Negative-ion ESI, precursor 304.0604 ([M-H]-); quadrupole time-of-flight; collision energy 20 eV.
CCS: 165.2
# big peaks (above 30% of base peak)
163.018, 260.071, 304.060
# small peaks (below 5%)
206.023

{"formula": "C13H11F4NO3", "smiles": "O=C(O)C1CCN(C(=O)c2cc(F)cc(C(F)(F)F)c2)C1"}
